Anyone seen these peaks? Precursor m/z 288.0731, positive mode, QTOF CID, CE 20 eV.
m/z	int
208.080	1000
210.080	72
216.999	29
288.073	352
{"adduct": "[M+H]+", "neutral_mass": "287.0650", "formula": "C12H17NO3S2", "fragments": "208.080 C11H14NOS+", "smiles": "O=S(C)(=O)Cc1cc(C(=O)N2CCCC2)sc1C"}
